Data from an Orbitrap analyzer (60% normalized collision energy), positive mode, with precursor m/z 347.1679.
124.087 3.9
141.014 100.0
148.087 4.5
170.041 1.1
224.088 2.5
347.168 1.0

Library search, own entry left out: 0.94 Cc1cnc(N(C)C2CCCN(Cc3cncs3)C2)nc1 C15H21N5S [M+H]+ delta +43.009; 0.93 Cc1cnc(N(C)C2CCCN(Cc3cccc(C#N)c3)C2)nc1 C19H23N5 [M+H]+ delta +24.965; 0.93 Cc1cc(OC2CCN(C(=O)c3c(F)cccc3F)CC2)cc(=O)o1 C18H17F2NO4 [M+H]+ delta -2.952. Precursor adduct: [M+H]+. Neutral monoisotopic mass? 346.1605. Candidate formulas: C18H20F2N4O (+0.3 ppm), C20H24ClFN2 (-1.7 ppm), C13H18N10O2 (-2.3 ppm), C13H20F6N4 (+4.1 ppm), C17H24F2O5 (+4.2 ppm); 30 CHNOPSFCl formulas within 5 ppm. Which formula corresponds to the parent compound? C18H20F2N4O. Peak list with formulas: 148.087 C8H10N3+, 141.014 C7H3F2O+, 124.087 C6H10N3+. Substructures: amide, benzene ring, piperidine, pyrimidine, aryl fluoride. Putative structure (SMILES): Cc1cnc(N(C)C2CCCN(C(=O)c3c(F)cccc3F)C2)nc1. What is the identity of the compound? N-[1-(2,6-difluorobenzoyl)piperidin-3-yl]-N,5-dimethylpyrimidin-2-amine.
